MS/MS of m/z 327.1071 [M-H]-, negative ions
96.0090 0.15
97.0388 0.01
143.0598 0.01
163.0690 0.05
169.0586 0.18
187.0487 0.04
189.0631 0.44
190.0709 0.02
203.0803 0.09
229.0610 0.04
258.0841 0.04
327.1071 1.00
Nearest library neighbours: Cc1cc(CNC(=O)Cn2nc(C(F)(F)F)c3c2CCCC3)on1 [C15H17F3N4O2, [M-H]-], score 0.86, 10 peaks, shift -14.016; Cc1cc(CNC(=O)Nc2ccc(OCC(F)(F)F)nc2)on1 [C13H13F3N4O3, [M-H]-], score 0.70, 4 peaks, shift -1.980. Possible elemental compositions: C13H26Cl2N2OS (+0.3 ppm), C11H19ClF6N2 (+0.9 ppm), C14H15F3N4O2 (-1.0 ppm), C11H16N6O6 (+3.8 ppm); 60 CHNOPSFCl formulas within 10 ppm. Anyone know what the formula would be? C14H15F3N4O2. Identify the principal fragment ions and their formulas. 203.0803 C9H10F3N2-, 189.0631 C8H8F3N2-, 169.0586 C8H7F2N2-. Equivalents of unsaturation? 8. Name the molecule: N-[(1,2-oxazol-5-yl)methyl]-2-[3-(trifluoromethyl)-4,5,6,7-tetrahydro-1H-indazol-1-yl]acetamide. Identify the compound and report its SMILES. O=C(Cn1nc(C(F)(F)F)c2c1CCCC2)NCc1ccno1. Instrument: Bruker timsTOF Pro 2. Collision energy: 20/40/60 eV combined. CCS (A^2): 194.4.
